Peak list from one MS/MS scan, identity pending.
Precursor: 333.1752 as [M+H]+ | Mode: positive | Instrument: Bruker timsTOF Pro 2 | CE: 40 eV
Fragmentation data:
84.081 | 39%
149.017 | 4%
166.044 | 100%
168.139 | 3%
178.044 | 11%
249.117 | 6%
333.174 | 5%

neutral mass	332.1671
precursor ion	C17H25N4OS+
fragments	178.044 C8H8N3S+, 166.044 C7H8N3S+, 84.081 C5H10N+
diagnostic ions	84.081 = tetrahydropyridinium (piperidine type)
formula	C17H24N4OS
rdbe	8
groups	amide; aniline nitrogen; piperidine; thiophene; pyrimidine
smiles	Cc1csc2ncnc(NC3CCN(C(=O)CC(C)C)CC3)c12
